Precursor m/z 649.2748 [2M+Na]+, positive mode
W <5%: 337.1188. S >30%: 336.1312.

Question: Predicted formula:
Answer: C17H19N3O3
Question: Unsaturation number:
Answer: 10
Question: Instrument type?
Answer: Bruker timsTOF Pro 2
Question: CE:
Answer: stepped 20/40/60 eV
Question: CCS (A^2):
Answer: 228.6
